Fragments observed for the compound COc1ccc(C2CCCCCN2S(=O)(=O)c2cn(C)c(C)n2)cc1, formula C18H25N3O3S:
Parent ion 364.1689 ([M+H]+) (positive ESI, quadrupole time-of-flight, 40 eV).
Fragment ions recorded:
m/z;I;annotation
91.055;0.081;C7H7+
95.061;0.109;C5H7N2+
101.018;0.060;C3H5N2S+
121.066;0.866;C8H9O+
147.081;0.293;C10H11O+
159.023;1.000;
162.092;0.070;C10H12NO+
177.034;0.059;
Ion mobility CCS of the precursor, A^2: 180.3
